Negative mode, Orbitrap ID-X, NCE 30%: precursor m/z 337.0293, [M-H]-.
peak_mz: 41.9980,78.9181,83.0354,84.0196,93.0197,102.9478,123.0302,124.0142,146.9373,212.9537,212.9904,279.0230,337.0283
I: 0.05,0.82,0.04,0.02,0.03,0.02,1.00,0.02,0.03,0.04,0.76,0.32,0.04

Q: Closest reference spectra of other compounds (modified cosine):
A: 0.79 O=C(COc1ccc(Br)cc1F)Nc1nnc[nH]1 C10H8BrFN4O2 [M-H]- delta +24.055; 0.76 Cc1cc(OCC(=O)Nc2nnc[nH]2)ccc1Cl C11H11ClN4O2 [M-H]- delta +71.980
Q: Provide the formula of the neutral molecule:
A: C13H15BrN4O2
Q: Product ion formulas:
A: 279.0230 C11H12BrN4-, 123.0302 C4H3N4O-, 93.0197 C3HN4-, 83.0354 C2H3N4-, 78.9181 Br-, 41.9980 CNO-
Q: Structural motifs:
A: amide; benzene ring; aryl bromide
Q: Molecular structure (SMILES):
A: CC(C)c1ccc(OCC(=O)Nc2ncn[nH]2)c(Br)c1
Q: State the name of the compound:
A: 2-(2-bromo-4-propan-2-ylphenoxy)-N-(1H-1,2,4-triazol-5-yl)acetamide
